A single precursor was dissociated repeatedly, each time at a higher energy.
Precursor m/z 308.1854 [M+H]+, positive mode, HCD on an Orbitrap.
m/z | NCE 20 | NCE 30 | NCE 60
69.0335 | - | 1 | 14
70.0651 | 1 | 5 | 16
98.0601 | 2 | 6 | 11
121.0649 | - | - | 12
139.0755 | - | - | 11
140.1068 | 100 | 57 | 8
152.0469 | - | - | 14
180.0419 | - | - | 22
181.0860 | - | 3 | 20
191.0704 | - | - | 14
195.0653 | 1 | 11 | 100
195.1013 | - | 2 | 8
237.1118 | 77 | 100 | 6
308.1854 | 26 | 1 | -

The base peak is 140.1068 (C8H14NO+) when the collision energy is low and 195.0653 (C10H11O4+) when it is high.
Neutral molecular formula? C17H25NO4. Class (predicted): Carbonyl compounds. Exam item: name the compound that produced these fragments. Buflomedil. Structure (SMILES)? COc1cc(OC)c(C(=O)CCCN2CCCC2)c(OC)c1.
